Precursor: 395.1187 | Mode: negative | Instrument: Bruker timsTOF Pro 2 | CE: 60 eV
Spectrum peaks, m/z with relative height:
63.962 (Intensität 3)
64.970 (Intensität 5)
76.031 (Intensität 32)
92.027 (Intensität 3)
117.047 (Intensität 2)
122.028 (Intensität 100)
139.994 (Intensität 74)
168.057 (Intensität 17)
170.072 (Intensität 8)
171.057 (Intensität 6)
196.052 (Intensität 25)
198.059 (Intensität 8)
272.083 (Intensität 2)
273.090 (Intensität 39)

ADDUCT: [M-H]-
FRAGMENTS: 196.052 C11H6N3O-; 122.028 C3H8NO2S-; 76.031 C6H4-
FORMULA: C20H20N4O3S
RDBE: 13
GROUPS: amide, sulfonamide, benzene ring, pyridine
SMILES: CC(C)NS(=O)(=O)c1ccc(C(=O)Nc2ccc(-c3ccccn3)cn2)cc1
